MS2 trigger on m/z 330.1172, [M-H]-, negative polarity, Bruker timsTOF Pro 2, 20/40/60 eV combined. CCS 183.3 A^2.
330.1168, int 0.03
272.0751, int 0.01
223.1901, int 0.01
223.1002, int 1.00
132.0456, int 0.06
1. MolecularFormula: C18H21NO3S
2. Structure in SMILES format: c1ccc(NC(=O)c2cccc(C)c2)cc1CS(=O)CCOC
3. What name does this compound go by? N-{3-[(2-methoxyethanesulfinyl)methyl]phenyl}-3-methylbenzamide
